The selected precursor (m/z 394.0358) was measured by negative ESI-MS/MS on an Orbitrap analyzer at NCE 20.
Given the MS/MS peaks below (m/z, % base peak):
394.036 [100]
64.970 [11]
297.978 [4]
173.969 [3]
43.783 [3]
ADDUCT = [M-H]-
NEUTRAL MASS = 395.0432
PRECURSOR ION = C16H16N3O3S3-
FRAGMENTS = 297.978 C10H8N3O2S3-; 173.969 C5H4NO2S2-; 64.970 HO2S-
FORMULA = C16H17N3O3S3
SMILES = O=S(=O)(NCc1cccs1)c1cc(-c2noc(C3CCCC3)n2)cs1
NAME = 4-(5-CYCLOPENTYL-1,2,4-OXADIAZOL-3-YL)-N-[(THIOPHEN-2-YL)METHYL]THIOPHENE-2-SULFONAMIDE
